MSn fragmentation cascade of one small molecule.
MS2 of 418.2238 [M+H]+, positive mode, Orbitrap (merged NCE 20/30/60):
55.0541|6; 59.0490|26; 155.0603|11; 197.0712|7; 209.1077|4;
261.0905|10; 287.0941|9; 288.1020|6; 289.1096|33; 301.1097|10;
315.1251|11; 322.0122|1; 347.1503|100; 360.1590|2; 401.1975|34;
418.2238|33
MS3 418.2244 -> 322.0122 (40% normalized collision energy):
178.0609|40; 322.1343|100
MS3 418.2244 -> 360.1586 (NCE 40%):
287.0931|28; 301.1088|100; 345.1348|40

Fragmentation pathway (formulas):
C24H28N5O2+ -(C3H8N)-> C21H20N4O2+
- Which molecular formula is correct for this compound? C24H27N5O2
- Predicted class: Organoheterocyclic compounds > Quinolines and derivatives > Aminoquinolines and derivatives
- Candidate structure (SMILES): COCCOc1ccc2c(c1)ncn2-c1ccc2cccc(N3CCC(N)CC3)c2n1
